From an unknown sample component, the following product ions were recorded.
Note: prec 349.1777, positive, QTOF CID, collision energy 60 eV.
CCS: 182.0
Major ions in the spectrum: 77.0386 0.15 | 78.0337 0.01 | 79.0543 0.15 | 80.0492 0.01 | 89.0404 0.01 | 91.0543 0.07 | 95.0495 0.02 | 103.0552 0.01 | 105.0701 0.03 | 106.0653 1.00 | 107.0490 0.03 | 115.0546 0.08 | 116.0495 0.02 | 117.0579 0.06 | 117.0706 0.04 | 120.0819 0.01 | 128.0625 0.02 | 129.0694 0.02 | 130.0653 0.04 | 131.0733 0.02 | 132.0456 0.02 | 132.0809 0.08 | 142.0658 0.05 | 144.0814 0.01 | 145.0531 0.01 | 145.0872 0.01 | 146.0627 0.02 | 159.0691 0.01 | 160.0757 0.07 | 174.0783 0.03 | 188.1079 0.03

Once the [M+H]+ adduct is accounted for, M = 349.1777 - 1.0073 = 348.1704 Da.
10 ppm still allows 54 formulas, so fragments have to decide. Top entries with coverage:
C19H20N6O +1.6 ppm, 97%
C16H21FN6O2 -1.7 ppm, 98%
C17H25N4O2P -3.1 ppm, 97%
C18H25ClN4O -3.6 ppm, 97%
C18H24N2O5 +5.5 ppm, 98%
Fragment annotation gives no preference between C19H20N6O and C18H24N2O5; C19H20N6O is the formula (+1.6 ppm, RDBE 13).
Fragment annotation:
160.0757 C10H10NO+, loss of C9H11N5
132.0809 C9H10N+, loss of C10H11N5O
106.0653 C7H8N+, loss of C12H13N5O
79.0543 C6H7+, loss of C13H14N6O
77.0386 C6H5+, loss of C13H16N6O; phenyl
Fragment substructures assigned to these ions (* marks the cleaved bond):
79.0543 *c1cccc(*)c1
77.0386 *c1cccc(*)c1
Structure: O=C(Nc1cccc(CNc2cncc(-n3cccn3)n2)c1)C1CCC1 (C19H20N6O).
